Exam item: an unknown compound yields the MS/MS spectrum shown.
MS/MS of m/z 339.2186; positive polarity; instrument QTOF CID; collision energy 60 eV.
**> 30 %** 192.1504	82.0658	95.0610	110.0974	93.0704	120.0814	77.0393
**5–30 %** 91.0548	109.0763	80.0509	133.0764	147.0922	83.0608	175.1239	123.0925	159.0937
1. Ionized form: [M+H]+
2. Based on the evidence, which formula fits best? C20H26N4O
3. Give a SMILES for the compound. Cc1ccc(NC(=O)N2C3CCC2CC(c2ccnn2C)C3)c(C)c1
